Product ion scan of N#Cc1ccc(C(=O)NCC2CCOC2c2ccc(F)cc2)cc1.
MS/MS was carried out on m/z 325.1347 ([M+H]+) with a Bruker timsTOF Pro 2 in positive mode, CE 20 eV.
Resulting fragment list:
strong (>30%): 130.0295 161.0767
medium (5-30%): 146.0533 147.0561 159.0563 179.0874
weak (<5%): 109.0459 133.0456 135.0612 149.0767 307.1252
